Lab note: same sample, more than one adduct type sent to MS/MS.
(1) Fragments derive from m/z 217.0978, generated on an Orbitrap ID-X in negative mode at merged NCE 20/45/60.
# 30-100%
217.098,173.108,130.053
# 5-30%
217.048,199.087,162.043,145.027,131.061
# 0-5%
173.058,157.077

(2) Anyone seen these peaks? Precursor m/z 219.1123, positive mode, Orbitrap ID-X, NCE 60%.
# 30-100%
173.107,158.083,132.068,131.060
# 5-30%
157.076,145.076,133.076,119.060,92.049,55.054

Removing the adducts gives 218.1051 from 217.0978 as [M-H]-; 218.1050 from 219.1123 as [M+H]+.
- what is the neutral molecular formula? C12H14N2O2
- What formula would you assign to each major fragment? from the [M-H]- precursor, 199.087 C12H11N2O-, 173.108 C11H13N2-, 157.077 C10H9N2-, 131.061 C8H7N2-, 130.053 C8H6N2-
- Elucidated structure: CC(C)(Cc1nc2ccccc2[nH]1)C(=O)O
